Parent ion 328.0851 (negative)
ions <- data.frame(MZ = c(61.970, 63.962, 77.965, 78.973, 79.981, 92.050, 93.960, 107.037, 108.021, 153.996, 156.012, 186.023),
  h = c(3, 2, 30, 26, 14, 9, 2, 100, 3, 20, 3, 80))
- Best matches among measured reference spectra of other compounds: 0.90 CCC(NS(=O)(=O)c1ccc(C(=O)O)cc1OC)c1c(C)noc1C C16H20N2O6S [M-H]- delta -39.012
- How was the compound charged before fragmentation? [M-H]-
- Molecular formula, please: C14H19NO6S
- Which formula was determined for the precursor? C14H18NO6S-
- Annotate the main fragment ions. 186.023 C7H8NO3S-; 107.037 C6H5NO-; 77.965 NO2S-
- Give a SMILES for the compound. OC(=O)C1(CNS(=O)(=O)c2ccccc2OC)CCOCC1
- Instrument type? Orbitrap ID-X
- Which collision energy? 60% (normalized)
